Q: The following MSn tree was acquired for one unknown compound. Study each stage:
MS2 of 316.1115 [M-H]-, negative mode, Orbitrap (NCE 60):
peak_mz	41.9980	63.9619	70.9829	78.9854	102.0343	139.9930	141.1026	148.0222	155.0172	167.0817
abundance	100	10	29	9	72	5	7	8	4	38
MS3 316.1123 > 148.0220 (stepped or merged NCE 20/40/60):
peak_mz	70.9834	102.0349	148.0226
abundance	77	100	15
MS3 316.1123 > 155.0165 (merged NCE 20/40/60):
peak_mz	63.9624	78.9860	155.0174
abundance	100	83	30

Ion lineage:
C16H18N3O2S- -(C8H12N2O2)-> C8H6NS-
- Formula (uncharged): C16H19N3O2S
- Resolved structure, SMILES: NC(=O)C1CCCCC1NC(=O)Cc1nsc2ccccc12
